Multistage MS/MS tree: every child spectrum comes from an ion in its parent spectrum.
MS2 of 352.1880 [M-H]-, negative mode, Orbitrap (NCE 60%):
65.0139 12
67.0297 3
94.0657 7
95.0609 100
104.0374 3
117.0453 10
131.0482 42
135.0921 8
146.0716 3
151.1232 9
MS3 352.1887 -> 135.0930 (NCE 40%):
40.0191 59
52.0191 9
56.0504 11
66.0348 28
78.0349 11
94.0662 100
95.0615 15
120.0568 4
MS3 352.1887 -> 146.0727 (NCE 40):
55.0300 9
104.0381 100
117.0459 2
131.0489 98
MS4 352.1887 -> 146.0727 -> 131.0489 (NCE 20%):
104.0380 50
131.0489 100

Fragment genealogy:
C18H22N7O- -(C10H11N5O)-> C8H11N2-
C18H22N7O- -(C10H14N4O)-> C8H8N3- -(CH3)-> C7H5N3-
Anyone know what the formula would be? C18H23N7O. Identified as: 1-tert-butyl-5-ethyl-N-[3-(1-methyl-1H-1,2,3,4-tetrazol-5-yl)phenyl]-1H-pyrazole-4-carboxamide. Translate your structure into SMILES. CCc1c(C(=O)Nc2cccc(-c3nnnn3C)c2)cnn1C(C)(C)C.
